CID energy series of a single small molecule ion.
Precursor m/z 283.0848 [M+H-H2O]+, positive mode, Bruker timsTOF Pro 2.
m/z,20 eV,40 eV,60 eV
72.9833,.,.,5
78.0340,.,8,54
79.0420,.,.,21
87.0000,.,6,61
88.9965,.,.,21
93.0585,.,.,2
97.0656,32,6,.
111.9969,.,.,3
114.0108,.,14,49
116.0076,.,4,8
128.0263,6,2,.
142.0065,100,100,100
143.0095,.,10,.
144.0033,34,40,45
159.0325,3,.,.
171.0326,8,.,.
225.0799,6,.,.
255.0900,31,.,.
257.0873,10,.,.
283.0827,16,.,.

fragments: 255.0900 C12H16ClN2O2+, 142.0065 C6H5ClNO+, 114.0108 C5H5ClN+, 97.0656 C6H9O+, 79.0420 C5H5N+, 78.0340 C5H4N+
formula: C13H17ClN2O4
smiles: Cn1cc(Cl)cc1C(=O)NCC1(C(=O)O)CCOCC1
name: 4-{[(4-chloro-1-methyl-1H-pyrrol-2-yl)formamido]methyl}oxane-4-carboxylic acid
